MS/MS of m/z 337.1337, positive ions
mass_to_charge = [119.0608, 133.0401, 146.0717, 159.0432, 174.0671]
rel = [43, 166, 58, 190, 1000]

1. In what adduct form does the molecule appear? [M+H]+
2. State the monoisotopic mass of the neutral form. 336.1256
3. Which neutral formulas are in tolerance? C10H23F2N2O6P (+0.7 ppm), C15H20N4O3S (+2.4 ppm), C13H22F5O2P (-4.0 ppm), C16H13FN8 (+5.1 ppm), C17H21ClN2O3 (+7.0 ppm); 65 CHNOPSFCl formulas within 10 ppm
4. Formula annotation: C15H20N4O3S
5. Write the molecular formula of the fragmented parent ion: C15H21N4O3S+
6. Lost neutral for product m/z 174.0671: C6H13NO2S
7. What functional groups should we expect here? amide, sulfone, pyrazole
8. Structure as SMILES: c1[nH]cc(-c2cnn(C)c2)c1C(=O)N1CCS(=O)(=O)CC(C)C1
9. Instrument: Bruker timsTOF Pro 2
10. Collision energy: 40 eV
11. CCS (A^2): 173.8
